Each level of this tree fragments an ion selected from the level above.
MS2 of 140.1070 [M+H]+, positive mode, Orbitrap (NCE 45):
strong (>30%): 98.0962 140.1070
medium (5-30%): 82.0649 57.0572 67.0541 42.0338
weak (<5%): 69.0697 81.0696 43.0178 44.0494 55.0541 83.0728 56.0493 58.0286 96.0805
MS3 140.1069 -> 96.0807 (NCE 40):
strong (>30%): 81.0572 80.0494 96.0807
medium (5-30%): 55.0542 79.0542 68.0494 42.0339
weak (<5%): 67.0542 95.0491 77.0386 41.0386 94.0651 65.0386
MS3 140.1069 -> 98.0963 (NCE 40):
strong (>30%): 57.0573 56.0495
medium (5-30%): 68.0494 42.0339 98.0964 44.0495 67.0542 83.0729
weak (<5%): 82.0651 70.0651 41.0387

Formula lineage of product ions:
C8H14NO+ -(C2H4O)-> C6H10N+
C8H14NO+ -(C2H2O)-> C6H12N+
- Write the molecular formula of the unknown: C8H13NO
- Pathway/superclass/class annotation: Alkaloids / Lysine alkaloids
- What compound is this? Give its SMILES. CN1C2CCC1CC(=O)C2
- Known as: (1R,5S)-8-methyl-8-azabicyclo[3.2.1]octan-3-one
